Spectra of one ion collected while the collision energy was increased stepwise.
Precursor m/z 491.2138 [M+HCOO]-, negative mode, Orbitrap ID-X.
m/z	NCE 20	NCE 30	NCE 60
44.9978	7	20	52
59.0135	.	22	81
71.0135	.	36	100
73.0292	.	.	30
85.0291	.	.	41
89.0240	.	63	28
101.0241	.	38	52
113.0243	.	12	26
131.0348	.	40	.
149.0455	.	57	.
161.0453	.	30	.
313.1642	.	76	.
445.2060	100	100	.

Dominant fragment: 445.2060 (C21H33O10-) at low energy, 71.0135 (C3H3O2-) at high energy.
{"fragments": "445.2060 C21H33O10-, 313.1642 C16H25O6-, 161.0453 C6H9O5-, 149.0455 C5H9O5-, 131.0348 C5H7O4-, 113.0243 C5H5O3-, 101.0241 C4H5O3-, 89.0240 C3H5O3-", "formula": "C21H34O10", "class": "Terpene glycosides", "name": "[(1S,5R)-6,6-Dimethylbicyclo[3.1.1]hept-2-en-2-yl]methyl 6-O-alpha-L-arabinopyranosyl-beta-D-glucopyranoside", "smiles": "CC1(C)C2CC=C(COC3OC(COC4OCC(O)C(O)C4O)C(O)C(O)C3O)C1C2"}
